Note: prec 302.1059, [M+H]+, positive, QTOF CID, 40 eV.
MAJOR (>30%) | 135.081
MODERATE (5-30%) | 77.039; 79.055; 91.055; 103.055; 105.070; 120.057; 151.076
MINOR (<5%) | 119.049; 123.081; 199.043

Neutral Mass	301.0984
Precursor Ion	C13H20NO5S+
Fragments	135.081 C9H11O+, 120.057 C8H8O+, 105.070 C8H9+, 103.055 C8H7+, 91.055 C7H7+
Formula	C13H19NO5S
Rdbe	5
Name	(2S)-2-(N-methyl-4-methoxy-2,5-dimethylbenzenesulfonamido)propanoic acid
Smiles	COc1cc(C)c(S(=O)(=O)N(C)C(C)C(=O)O)cc1C
